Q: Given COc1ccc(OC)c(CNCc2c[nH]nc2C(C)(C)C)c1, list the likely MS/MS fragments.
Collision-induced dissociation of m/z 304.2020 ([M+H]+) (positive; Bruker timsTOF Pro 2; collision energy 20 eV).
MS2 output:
[137.108 | 100%; 151.076 | 69%; 168.102 | 8%; 304.204 | 3%]
